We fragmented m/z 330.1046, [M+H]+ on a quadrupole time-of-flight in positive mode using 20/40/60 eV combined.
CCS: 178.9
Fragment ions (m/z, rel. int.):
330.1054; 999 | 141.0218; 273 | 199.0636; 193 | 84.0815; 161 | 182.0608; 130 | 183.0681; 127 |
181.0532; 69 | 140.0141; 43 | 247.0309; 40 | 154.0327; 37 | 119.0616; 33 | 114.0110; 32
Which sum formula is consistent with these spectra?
C14H20ClN3O2S
Structure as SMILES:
O=S(=O)(c1cnc(N2CCCCC2)c(Cl)c1)N1CCCC1
